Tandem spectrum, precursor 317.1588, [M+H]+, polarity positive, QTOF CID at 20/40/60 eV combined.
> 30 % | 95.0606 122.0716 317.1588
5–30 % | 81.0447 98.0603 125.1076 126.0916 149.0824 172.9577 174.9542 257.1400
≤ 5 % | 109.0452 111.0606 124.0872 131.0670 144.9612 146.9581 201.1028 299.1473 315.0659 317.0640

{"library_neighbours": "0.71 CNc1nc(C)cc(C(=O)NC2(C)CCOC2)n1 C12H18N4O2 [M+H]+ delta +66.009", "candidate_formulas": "C14H19F3N4O (+1.4 ppm), C14H27F3S2 (+2.8 ppm), C13H24ClF3N2O (-4.4 ppm), C16H28O2S2 (-4.9 ppm), C8H22ClFN8O2 (-7.3 ppm); 40 CHNOPSFCl formulas within 10 ppm", "formula": "C14H19F3N4O", "precursor_ion": "C14H20F3N4O+", "fragments": "299.1473 C14H18F3N4+, 257.1400 C14H17N4O+, 149.0824 C7H9N4+, 126.0916 C7H12NO+, 122.0716 C6H8N3+, 111.0606 C7H8F+, 98.0603 C5H8NO+, 95.0606 C5H7N2+", "smiles": "CNc1nc(C)cc(C(=O)N2CCC(C(F)(F)F)C2(C)C)n1"}
